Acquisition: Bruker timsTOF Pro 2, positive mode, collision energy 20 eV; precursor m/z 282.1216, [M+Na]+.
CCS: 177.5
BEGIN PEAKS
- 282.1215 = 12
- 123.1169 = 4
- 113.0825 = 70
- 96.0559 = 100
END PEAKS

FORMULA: C14H17N3O2
FRAGMENTS: 96.0559 C4H6N3+
SMILES: Cc1ccc(OCC(=O)Nc2c[nH]nc2C)cc1C
NAME: 2-(3,4-dimethylphenoxy)-N-(3-methyl-1H-pyrazol-4-yl)acetamide
